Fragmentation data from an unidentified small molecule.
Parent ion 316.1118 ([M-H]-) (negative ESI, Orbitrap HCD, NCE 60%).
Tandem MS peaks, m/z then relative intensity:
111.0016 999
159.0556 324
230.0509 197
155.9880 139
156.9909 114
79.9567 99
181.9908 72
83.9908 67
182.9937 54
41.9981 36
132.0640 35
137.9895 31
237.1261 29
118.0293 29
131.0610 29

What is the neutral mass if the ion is [M-H]-? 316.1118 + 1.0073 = 317.1191 Da.
Formula: C16H19N3O2S, -2.3 ppm, RDBE 9 (one of 24 candidates at 5 ppm).
Proposed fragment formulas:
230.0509 C12H10N2OS-, loss of C4H8NO
111.0016 C4H3N2S-, loss of C12H15NO2
83.9908 C3H2NS-, loss of C13H16N2O2
41.9981 CNO-, loss of C15H18N2OS; cyanate
Cleavage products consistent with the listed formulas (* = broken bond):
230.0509 *Cc1cnc(NC(=O)c2cccc(C)c2)s1
111.0016 *Cc1cnc(N*)s1
83.9908 *c1cnc(*)s1
Structure: Cc1cccc(C(=O)Nc2ncc(CN3CCOCC3)s2)c1 (C16H19N3O2S).
